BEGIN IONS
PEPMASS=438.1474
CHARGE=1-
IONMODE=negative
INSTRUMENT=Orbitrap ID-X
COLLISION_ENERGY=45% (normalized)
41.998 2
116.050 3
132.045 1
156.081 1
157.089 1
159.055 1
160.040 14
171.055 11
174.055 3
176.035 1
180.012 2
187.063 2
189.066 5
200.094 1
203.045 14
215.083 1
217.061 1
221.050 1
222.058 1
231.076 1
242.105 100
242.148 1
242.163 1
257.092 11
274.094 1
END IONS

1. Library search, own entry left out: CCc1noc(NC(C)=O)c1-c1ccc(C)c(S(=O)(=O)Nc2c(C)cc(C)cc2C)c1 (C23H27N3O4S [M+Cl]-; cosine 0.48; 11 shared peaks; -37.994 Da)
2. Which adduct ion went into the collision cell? [M-H]-
3. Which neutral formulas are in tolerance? C12H27F2N5O8S (-0.4 ppm), C15H30Cl2F3N5S (-1.0 ppm), C21H27FNO6P (-3.0 ppm), C23H25N3O4S (-4.3 ppm); 101 CHNOPSFCl formulas within 5 ppm
4. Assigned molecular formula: C23H25N3O4S
5. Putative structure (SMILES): CC(=O)Nc1onc(CC)c1-c1ccc(C)c(S(=O)(=O)N2CCCc3ccccc32)c1
6. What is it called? N-{3-ETHYL-4-[4-METHYL-3-(1,2,3,4-TETRAHYDROQUINOLINE-1-SULFONYL)PHENYL]-1,2-OXAZOL-5-YL}ACETAMIDE
